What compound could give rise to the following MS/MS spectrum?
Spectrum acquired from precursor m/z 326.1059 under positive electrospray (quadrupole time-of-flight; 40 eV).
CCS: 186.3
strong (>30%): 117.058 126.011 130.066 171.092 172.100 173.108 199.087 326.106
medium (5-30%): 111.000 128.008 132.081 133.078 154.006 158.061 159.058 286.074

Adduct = [M+H]+
Formula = C18H16ClN3O
Name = N-(3-chlorophenyl)-4-(3,5-dimethyl-1H-pyrazol-1-yl)benzamide
Smiles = Cc1cc(C)n(-c2ccc(C(=O)Nc3cccc(Cl)c3)cc2)n1
